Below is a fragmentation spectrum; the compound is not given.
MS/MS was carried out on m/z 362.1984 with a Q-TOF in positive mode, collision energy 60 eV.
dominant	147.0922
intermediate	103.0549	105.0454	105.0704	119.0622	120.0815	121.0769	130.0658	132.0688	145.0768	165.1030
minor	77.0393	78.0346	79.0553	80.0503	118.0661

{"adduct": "[M+H]+", "neutral_mass": "361.1903", "precursor_ion": "C21H24N5O+", "fragments": "147.0922 C9H11N2+; 132.0688 C8H8N2+; 130.0658 C9H8N+; 121.0769 C7H9N2+; 119.0622 C7H7N2+; 105.0704 C8H9+; 105.0454 C6H5N2+; 103.0549 C8H7+", "diagnostic_ions": "77.0393 = phenyl", "formula": "C21H23N5O", "rdbe": "13", "groups": "amide; aniline nitrogen; benzene ring; pyridine; pyrrolidine; pyrazole", "smiles": "c1(C(=O)Nc2ccnn2CCc2ccccc2)cc(N2CCCC2)ccn1"}
